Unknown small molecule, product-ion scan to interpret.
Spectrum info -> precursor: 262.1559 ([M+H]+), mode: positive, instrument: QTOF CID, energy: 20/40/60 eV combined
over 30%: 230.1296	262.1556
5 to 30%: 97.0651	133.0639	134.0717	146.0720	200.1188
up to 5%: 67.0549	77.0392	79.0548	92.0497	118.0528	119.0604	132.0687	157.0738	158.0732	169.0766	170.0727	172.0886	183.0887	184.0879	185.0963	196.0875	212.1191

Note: [M+H]+ assumed; M = 262.1559 - 1.0073 = 261.1486 Da.
A 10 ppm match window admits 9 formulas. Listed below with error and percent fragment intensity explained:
C11H20FN3O3 -0.9 ppm, 68%
C12H24NO3P -2.9 ppm, 12%
C14H19N3O2 +3.4 ppm, 94%
C7H16FN9O +9.3 ppm, 30%
The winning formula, C14H19N3O2, shows a +3.4 ppm deviation and RDBE 7.
Annotated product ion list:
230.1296 C13H16N3O+, loss of methanol (CH4O)
200.1188 C12H14N3+, loss of C2H6O2
146.0720 C8H8N3+, loss of C6H12O2
134.0717 C7H8N3+, loss of C7H12O2
97.0651 C6H9O+, loss of C8H11N3O
Assign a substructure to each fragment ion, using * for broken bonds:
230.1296 *C1(CNc2nc3ccccc3[nH]2)CCOCC1
146.0720 *CNc1nc2ccccc2[nH]1
134.0717 *Nc1nc2ccccc2[nH]1
97.0651 *CC1(*)CCOCC1
It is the C14H19N3O2 compound drawn as COC1(CNc2nc3ccccc3[nH]2)CCOCC1.
